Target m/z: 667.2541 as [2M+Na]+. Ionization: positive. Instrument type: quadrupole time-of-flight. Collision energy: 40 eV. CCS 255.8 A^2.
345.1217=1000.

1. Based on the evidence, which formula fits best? C19H18N2O3
2. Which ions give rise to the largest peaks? 345.1217 C19H18N2NaO3+
